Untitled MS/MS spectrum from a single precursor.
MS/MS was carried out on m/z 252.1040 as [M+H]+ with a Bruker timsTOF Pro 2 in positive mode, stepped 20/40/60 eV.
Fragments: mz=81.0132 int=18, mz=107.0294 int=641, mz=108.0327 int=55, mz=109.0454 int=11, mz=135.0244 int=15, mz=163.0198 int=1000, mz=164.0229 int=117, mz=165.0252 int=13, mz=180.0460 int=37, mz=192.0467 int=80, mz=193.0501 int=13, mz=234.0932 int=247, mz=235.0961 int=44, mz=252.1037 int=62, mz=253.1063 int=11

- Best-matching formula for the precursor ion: C13H15FNO3+
- Formula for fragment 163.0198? C9H4FO2+
- Formula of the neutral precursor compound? C13H14FNO3
- Identify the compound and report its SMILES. CC(CO)CNC(=O)c1cc2cccc(F)c2o1
- Molecule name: 7-fluoro-N-(3-hydroxy-2-methylpropyl)-1-benzofuran-2-carboxamide
